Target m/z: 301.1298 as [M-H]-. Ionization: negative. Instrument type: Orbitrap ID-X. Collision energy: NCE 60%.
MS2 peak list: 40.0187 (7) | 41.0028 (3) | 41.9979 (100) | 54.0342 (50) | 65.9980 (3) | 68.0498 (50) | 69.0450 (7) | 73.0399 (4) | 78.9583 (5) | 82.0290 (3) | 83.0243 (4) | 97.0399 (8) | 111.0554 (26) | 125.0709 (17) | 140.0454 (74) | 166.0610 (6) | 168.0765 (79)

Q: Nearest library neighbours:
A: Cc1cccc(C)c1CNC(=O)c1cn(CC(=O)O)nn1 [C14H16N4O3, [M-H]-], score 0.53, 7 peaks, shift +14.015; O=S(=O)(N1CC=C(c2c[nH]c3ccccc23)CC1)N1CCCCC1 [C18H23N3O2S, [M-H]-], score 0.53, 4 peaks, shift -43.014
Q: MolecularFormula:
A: C15H18N4O3
Q: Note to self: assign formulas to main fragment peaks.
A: 168.0765 C7H10N3O2-; 140.0454 C5H6N3O2-; 97.0399 C4H5N2O-; 54.0342 C3H4N-; 41.9979 CNO-
Q: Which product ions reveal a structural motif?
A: 41.9979 = cyanate
Q: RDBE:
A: 9
Q: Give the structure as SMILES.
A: CCN(N=Cc1ccc(OC)cc1)c1cc(=O)n(C)c(=O)[nH]1
